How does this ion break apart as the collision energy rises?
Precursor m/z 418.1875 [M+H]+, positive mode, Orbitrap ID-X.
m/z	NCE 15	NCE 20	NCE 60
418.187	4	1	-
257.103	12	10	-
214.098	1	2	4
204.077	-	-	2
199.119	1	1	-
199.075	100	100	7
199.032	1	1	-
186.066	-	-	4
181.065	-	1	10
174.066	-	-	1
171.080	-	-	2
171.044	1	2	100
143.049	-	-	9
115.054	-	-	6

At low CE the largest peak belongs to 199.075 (C13H11O2+); by high CE, 171.044 (C11H7O2+) is largest.
1. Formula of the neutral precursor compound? C23H23N5O3
2. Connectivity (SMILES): CCOc1ccc2ccccc2c1C(=O)Nc1cc(C)nn1-c1nc(=O)cc(CC)[nH]1
